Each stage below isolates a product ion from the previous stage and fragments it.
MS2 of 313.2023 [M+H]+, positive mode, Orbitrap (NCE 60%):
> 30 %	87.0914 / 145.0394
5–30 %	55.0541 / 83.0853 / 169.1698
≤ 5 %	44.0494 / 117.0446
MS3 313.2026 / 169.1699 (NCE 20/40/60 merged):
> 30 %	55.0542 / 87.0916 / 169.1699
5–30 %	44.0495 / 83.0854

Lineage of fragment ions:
C18H25N4O+, minus C8H4N2O gives C10H21N2+
Q: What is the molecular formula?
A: C18H24N4O
Q: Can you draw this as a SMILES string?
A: O=C(c1c[nH]c2ncccc12)N1CCN(C2CCCCC2)CC1
Q: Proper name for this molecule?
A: 1-CYCLOHEXYL-4-{1H-PYRROLO[2,3-B]PYRIDINE-3-CARBONYL}PIPERAZINE
